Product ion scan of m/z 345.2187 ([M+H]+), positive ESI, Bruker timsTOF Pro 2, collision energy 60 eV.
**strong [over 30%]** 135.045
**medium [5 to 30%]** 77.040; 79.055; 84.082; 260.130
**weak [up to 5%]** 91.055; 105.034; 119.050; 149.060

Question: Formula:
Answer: C20H28N2O3
Question: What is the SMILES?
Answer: O=C(CCc1cccc2c1OCO2)N1CCCC1CN1CCCCC1
